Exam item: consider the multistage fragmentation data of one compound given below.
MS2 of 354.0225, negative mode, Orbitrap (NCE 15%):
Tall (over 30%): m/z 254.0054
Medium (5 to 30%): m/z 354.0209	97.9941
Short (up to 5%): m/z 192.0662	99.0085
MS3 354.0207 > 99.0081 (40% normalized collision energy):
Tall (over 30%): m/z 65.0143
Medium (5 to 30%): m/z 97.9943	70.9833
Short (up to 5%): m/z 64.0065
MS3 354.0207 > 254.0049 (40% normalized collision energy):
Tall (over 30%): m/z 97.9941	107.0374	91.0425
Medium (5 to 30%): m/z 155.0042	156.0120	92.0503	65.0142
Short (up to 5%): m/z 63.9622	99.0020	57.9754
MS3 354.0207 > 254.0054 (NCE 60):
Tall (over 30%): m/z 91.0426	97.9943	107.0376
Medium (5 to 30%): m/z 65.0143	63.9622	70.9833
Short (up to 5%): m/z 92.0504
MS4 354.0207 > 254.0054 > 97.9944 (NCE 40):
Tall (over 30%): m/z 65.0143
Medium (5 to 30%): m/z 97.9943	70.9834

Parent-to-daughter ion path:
C13H12N3O5S2- -(C9H9N3O2S2)-> C4H3O3-
C13H12N3O5S2- -(C4H4O3)-> C9H8N3O2S2- -(C6H6NO2S)-> C3H2N2S-
Adduct: [M-H]-
Formula: C13H13N3O5S2
Class: Benzene and substituted derivatives / Benzenesulfonamides
Smiles: c1(NS(=O)(=O)c2ccc(NC(=O)CCC(=O)O)cc2)nccs1
Name: succinylsulfathiazole
